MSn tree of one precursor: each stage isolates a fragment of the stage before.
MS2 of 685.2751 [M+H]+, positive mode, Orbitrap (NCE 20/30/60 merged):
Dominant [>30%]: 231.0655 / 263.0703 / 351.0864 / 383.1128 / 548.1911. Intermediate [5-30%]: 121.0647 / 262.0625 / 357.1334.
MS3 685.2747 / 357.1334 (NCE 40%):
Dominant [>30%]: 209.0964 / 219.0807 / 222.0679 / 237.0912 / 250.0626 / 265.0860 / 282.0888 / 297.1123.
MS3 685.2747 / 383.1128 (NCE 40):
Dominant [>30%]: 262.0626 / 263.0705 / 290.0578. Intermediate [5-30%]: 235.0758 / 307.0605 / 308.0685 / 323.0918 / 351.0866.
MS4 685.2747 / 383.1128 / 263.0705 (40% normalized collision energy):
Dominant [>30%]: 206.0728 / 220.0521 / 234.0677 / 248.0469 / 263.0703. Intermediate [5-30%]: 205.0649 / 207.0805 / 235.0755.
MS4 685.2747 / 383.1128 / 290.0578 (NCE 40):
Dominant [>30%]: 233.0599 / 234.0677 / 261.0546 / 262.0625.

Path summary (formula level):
C38H41N2O10+, minus C18H20N2O4 gives C20H21O6+
C38H41N2O10+, minus C17H22N2O3 gives C21H19O7+, minus C4H8O4 gives C17H11O3+
C38H41N2O10+, minus C17H22N2O3 gives C21H19O7+, minus C3H9O3 gives C18H10O4+
Top-ranked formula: C38H40N2O10
Annotation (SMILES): COc1cc(C2c3c(cc(OC)c(O)c3OC)C=C(C(=O)NCCc3ccc(O)cc3)C2C(=O)NCCc2ccc(O)cc2)cc(OC)c1O
Name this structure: C38H40N2O10
Organism(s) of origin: Monascus pilosus, Litsea hypophaea
